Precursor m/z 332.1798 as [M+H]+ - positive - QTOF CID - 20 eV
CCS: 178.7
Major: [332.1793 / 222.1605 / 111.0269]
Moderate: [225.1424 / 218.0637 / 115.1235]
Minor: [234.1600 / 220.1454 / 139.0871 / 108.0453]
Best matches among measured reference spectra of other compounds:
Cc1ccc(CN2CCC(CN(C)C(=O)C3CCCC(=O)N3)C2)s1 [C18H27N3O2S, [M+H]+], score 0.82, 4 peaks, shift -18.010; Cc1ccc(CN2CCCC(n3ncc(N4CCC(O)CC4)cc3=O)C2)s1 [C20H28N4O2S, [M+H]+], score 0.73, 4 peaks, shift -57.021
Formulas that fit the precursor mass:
C18H25N3OS (+2.1 ppm), C13H20F3N7 (-2.1 ppm), C10H21F4N7O (-5.6 ppm), C18H22FN3O2 (+8.8 ppm); 34 CHNOPSFCl formulas within 10 ppm
From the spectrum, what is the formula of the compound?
C18H25N3OS
Identify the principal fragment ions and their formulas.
234.1600 C13H20N3O+, 225.1424 C12H21N2S+, 222.1605 C12H20N3O+, 220.1454 C12H18N3O+, 218.0637 C12H12NOS+, 115.1235 C6H15N2+, 111.0269 C6H7S+, 108.0453 C6H6NO+
Any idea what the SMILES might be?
Cc1ccc(CN2CCC(CN(C)C(=O)c3c[nH]cc3C)C2)s1
Name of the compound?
N,4-dimethyl-N-({1-[(5-methylthiophen-2-yl)methyl]pyrrolidin-3-yl}methyl)-1H-pyrrole-3-carboxamide
